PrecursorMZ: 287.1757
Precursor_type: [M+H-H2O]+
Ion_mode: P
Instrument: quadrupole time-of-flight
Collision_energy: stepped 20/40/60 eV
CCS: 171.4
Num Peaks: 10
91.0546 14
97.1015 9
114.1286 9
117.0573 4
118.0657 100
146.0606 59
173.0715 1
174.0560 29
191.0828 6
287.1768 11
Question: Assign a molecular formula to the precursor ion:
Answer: C17H23N2O2+
Question: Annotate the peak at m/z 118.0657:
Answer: C8H8N+
Question: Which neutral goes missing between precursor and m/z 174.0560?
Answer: C7H15N
Question: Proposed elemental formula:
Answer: C17H24N2O3
Question: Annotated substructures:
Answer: amide; pyridine
Question: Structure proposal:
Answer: O=C(COCC1CC1)NCc1ccnc(OC2CCCC2)c1
